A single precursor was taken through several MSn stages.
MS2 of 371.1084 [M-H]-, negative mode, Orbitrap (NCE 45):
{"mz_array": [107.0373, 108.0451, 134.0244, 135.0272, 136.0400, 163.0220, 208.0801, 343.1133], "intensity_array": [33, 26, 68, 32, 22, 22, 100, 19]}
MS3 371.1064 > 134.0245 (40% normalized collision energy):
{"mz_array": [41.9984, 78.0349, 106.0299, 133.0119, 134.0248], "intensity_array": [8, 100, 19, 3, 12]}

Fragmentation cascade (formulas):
C19H19N2O4S- -(C12H15NO2S)-> C7H4NO2-
Molecular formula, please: C19H20N2O4S
Please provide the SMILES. C(=O)(c1cc2c(s1)CCC(C(=O)Nc1ccc3c(c1)OCO3)C2)N(C)C
Compound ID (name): N5-(2H-1,3-BENZODIOXOL-5-YL)-N2,N2-DIMETHYL-4,5,6,7-TETRAHYDRO-1-BENZOTHIOPHENE-2,5-DICARBOXAMIDE
